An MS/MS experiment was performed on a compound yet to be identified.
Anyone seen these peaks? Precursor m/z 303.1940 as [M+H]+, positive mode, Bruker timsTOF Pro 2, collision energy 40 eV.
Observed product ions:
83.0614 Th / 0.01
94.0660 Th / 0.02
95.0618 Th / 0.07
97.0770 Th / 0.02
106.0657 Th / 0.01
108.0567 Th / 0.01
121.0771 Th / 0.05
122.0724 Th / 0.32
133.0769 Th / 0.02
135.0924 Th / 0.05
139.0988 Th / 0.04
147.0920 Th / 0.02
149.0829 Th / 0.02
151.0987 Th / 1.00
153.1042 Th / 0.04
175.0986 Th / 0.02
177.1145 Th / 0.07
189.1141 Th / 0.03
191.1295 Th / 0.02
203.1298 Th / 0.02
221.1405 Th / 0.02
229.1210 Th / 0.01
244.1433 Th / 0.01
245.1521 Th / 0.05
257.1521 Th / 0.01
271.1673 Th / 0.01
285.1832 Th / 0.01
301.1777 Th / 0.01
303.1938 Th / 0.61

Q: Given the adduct [M+H]+, what is the neutral mass? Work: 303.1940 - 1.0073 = 302.1867 Da.
There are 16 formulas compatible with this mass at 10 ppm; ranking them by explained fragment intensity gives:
C15H22N6O +4.0 ppm, 100%
C14H26N2O5 +8.4 ppm, 92%
C13H27N4O2P -1.5 ppm, 88%
C12H23FN6O2 +0.2 ppm, 85%
C12H26N6OS -7.1 ppm, 82%
Looks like C15H22N6O is the answer: fragments fit, +4.0 ppm, RDBE 8.
Main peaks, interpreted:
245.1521 C12H17N6+, loss of C3H6O
177.1145 C9H13N4+, loss of C6H10N2O
153.1042 C8H13N2O+, loss of C7H10N4
151.0987 C7H11N4+, loss of C8H12N2O
139.0988 C6H11N4+, loss of C9H12N2O
135.0924 C8H11N2+, loss of C7H12N4O
122.0724 C6H8N3+, loss of C9H15N3O
121.0771 C7H9N2+, loss of C8H14N4O
95.0618 C5H7N2+, loss of C10H16N4O
Fragments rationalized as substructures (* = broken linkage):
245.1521 *C(CN(*)c1ccnc(N(C)C)n1)c1cnn(C)c1
139.0988 *N(*)c1ccnc(N(C)C)n1
122.0724 *c1ccnc(N(C)C)n1
95.0618 *C(*)c1cnn(C)c1
Assigned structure CN(C)c1nccc(N2CC(CO)C(c3cnn(C)c3)C2)n1; molecular formula C15H22N6O.
